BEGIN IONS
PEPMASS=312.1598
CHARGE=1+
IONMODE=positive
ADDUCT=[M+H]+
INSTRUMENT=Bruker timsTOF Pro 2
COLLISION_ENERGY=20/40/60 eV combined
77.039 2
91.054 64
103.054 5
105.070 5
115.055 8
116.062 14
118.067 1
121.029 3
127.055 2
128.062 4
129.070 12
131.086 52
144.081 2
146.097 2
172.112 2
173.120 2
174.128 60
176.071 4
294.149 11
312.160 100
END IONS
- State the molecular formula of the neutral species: C19H21NO3
- Molecular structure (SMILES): O=C(O)c1ccccc1OCCN1CCC(c2ccccc2)C1
